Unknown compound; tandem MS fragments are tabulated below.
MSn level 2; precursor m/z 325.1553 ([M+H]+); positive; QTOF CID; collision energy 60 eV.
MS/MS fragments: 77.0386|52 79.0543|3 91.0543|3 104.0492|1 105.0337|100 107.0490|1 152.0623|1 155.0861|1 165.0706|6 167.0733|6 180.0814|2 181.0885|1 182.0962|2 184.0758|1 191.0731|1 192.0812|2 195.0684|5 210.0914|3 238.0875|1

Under [M+H]+, neutral M equals 325.1553 - 1.0073 = 324.1480 Da.
Note: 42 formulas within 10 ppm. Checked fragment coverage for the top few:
C19H20N2O3 +1.9 ppm, 100%
C13H21N6O2P +5.1 ppm, 96%
C12H17FN8O2 +6.7 ppm, 100%
C14H18F2N6O -9.2 ppm, 93%
Fragment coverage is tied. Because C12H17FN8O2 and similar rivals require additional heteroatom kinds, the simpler C19H20N2O3 is chosen (+1.9 ppm; RDBE 11).
Key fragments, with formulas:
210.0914 C14H12NO+, loss of C5H9NO2
195.0684 C13H9NO+, loss of C6H12NO2
167.0733 C12H9N+, loss of C7H12NO3
105.0337 C7H5O+, loss of C12H16N2O2; benzoyl
79.0543 C6H7+, loss of C13H14N2O3
77.0386 C6H5+, loss of C13H16N2O3; phenyl
Fragment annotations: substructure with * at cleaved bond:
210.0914 *c1ccc(C)c(NC(=O)c2ccccc2)c1
195.0684 *c1ccc(*)c(NC(=O)c2ccccc2)c1
105.0337 *C(=O)c1ccccc1
79.0543 *c1ccccc1
Our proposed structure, COC1CN(C(=O)c2ccc(C)c(NC(=O)c3ccccc3)c2)C1, matches the formula C19H20N2O3.
